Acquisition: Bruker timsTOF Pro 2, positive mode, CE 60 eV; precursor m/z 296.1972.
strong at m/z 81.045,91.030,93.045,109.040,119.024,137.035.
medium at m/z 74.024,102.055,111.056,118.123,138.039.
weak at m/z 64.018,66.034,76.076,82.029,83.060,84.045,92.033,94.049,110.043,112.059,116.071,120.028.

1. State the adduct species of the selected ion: [M+H]+
2. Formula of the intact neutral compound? C15H25N3O3
3. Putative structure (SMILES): CC(C)Oc1ncccc1NC(=O)N(CCCO)C(C)C
